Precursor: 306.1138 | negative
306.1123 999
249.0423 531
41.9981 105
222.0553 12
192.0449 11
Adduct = [M-H]-
Formula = C19H17NO3
Fragments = 249.0423 C15H7NO3-; 41.9981 CNO-
Class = Phenanthraquinones
Groups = amide, ketone, benzene ring
Smiles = CC(C)(C)C(=O)Nc1ccc2c(c1)C(=O)C(=O)c1ccccc1-2
Instrument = Orbitrap ID-X
Collision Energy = NCE 20/45/60 merged
